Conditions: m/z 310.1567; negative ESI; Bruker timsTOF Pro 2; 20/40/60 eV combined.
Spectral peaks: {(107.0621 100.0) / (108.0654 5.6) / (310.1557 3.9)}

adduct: [M-H]-
formula: C18H21N3O2
smiles: Cc1cnccc1NC(=O)NCc1ccccc1OC1CCC1
